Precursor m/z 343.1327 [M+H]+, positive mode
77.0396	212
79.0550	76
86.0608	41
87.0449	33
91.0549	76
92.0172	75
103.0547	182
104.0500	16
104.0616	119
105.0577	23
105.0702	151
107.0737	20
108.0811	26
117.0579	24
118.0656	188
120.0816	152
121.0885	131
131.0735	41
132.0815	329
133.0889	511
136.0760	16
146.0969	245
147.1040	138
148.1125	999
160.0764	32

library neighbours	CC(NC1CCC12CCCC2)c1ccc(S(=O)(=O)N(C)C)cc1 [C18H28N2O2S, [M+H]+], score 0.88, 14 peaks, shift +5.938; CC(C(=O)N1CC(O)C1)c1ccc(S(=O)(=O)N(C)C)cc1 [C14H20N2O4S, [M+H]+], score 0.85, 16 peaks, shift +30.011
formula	C15H22N2O5S
fragments	132.0815 C9H10N+, 118.0656 C8H8N+, 77.0396 C6H5+
smiles	CC(NC(=O)C(C)(C)C(=O)O)c1ccc(S(=O)(=O)N(C)C)cc1
instrument	Bruker timsTOF Pro 2
collision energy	60 eV
ccs	181.3
